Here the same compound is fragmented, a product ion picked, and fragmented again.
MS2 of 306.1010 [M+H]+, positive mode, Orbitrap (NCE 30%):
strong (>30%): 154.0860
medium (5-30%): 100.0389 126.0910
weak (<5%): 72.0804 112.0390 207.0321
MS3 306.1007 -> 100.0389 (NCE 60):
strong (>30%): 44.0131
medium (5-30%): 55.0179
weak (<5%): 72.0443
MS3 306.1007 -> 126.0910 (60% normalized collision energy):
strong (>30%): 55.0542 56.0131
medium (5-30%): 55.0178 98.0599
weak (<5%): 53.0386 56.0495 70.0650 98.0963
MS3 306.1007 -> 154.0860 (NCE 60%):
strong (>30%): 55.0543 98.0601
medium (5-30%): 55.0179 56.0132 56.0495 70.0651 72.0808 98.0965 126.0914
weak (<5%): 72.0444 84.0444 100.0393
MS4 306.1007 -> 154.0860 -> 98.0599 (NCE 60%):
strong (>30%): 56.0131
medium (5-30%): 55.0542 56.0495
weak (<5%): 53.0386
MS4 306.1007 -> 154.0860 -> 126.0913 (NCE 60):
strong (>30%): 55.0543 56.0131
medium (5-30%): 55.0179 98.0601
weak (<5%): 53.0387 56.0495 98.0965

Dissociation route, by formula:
C15H17ClN3O2+ -(C8H5ClN2O)-> C7H12NO+
formula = C15H16ClN3O2
smiles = O=C(CCc1nc(-c2ccc(Cl)cc2)no1)N1CCCC1
